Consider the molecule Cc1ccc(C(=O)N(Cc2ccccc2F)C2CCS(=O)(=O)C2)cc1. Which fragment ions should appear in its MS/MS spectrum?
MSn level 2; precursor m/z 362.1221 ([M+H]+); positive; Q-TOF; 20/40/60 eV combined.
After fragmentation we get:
91.0546; 27 / 109.0454; 21 / 119.0499; 100
